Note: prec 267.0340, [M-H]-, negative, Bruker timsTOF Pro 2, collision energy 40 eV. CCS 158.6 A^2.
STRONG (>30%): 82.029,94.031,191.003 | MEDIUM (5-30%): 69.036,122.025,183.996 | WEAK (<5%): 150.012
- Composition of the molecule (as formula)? C12H10ClFN2O2
- Can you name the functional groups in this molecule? amide; benzene ring; aryl fluoride; aryl chloride
- Propose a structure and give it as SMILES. O=C(Cc1cc(C)on1)Nc1ccc(Cl)cc1F
